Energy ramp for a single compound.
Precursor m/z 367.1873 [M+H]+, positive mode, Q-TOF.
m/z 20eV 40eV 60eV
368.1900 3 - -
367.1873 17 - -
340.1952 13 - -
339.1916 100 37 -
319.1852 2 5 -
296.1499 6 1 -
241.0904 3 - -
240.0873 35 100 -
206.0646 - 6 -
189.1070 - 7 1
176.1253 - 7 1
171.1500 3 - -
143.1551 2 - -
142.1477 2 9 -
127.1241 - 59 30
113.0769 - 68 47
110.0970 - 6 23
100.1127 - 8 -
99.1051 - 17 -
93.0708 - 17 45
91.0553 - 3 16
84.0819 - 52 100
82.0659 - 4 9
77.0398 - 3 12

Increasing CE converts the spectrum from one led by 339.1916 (C15H29F2N2O2S+) to one led by 84.0819 (C5H10N+).
fragments: 339.1916 C15H29F2N2O2S+, 240.0873 C9H16F2NO2S+, 127.1241 C7H15N2+, 113.0769 C7H10F+, 110.0970 C7H12N+, 99.1051 C6H13N+, 84.0819 C5H10N+
formula: C16H28F2N2O3S
smiles: N1CCCN(S(=O)(=O)CC2CCCCC2(F)F)C(CC(C)C)C1=O
